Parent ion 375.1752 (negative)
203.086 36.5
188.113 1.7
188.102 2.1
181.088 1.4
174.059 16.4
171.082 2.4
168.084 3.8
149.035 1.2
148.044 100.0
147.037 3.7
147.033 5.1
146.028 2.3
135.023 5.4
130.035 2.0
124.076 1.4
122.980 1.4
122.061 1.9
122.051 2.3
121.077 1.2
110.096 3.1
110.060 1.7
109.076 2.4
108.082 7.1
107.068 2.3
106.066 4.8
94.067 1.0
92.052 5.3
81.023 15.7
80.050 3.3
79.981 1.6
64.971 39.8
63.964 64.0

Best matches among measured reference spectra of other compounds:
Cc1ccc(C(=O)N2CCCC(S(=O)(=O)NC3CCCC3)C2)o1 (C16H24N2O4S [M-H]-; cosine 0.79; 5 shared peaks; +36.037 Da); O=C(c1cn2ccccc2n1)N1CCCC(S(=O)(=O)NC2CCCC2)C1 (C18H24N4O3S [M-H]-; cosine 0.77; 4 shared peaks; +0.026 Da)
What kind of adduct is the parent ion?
[M-H]-
Which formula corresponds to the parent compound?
C20H28N2O3S
Give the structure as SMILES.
O=C(CC1CC(c2ccccc2)C1)N1CC(S(=O)(=O)NC2CCCC2)C1
What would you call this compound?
N-cyclopentyl-1-[2-(3-phenylcyclobutyl)acetyl]azetidine-3-sulfonamide
MS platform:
Bruker timsTOF Pro 2
Collision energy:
60 eV
CCS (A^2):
198.6
